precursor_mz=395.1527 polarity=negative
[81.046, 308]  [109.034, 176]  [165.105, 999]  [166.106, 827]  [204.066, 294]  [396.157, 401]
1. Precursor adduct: [M-H]-
2. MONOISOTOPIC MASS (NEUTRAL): 396.1598
3. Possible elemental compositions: C21H21FN4O3 (+0.5 ppm), C16H24N6O4S (+5.1 ppm), C12H26FN8O2PS (-5.4 ppm), C12H25ClN8O5 (-9.3 ppm); 122 CHNOPSFCl formulas within 10 ppm
4. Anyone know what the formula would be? C21H21FN4O3
5. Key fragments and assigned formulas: 81.046 C4H5N2-
6. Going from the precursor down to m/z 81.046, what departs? C17H15FN2O3
7. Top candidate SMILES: Cc1c(C(=O)Nc2ccc(Oc3ccc(F)cc3)nc2)cnn1C1CCOCC1
8. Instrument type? Bruker timsTOF Pro 2
9. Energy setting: 40 eV
10. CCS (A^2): 228.3
